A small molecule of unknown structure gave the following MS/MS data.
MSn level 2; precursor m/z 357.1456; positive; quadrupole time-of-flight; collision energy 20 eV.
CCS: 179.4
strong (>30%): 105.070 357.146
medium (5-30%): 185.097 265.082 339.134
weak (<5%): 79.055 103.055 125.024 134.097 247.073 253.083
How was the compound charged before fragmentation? [M+H]+. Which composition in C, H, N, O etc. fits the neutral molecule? C19H20N2O5. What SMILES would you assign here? Cc1ccc(CN2CC(C(=O)NCc3ccc(C(=O)O)o3)CC2=O)cc1.
